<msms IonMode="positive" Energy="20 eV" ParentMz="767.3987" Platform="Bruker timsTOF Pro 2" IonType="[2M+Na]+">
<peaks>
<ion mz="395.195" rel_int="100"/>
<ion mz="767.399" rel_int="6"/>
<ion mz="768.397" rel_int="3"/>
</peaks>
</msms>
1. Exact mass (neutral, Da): 372.2049
2. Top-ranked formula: C21H28N2O4
3. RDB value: 9
